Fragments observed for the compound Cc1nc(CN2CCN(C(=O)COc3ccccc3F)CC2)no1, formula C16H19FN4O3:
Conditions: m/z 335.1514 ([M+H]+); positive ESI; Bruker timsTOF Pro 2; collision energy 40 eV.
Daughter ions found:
major, > 30 %:
70.065 82.065 84.068 85.052 97.076 98.084 99.092 111.092 125.040 140.095 196.078 251.119
moderate, 5–30 %:
97.045 112.100 125.072 222.093
Collision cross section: 178.6
